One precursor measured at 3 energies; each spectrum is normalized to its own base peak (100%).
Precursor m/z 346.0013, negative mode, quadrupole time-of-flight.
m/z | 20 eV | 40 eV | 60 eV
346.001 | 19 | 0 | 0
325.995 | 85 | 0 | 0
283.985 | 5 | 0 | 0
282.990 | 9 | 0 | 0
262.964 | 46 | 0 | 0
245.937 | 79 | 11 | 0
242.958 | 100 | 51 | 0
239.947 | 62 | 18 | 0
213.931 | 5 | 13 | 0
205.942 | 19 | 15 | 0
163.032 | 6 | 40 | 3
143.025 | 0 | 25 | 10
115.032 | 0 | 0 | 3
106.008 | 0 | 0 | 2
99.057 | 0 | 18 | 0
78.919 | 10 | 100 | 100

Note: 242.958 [C8H5BrFN2O-] is the top peak at low CE, replaced by 78.919 [Br-] once the energy is high.
1. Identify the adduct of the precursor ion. [M-H]-
2. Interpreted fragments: 325.995 C12H10BrFN3O2-, 262.964 C8H6BrF2N2O-, 245.937 C8H3BrF2NO-, 242.958 C8H5BrFN2O-, 239.947 C9H4BrFNO-, 205.942 C6H3BrF2N-, 99.057 C4H7N2O-, 78.919 Br-
3. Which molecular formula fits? C12H12BrF2N3O2
4. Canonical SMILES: c1(Br)cc(NCC(=O)N2CCNC(=O)C2)c(F)cc1F
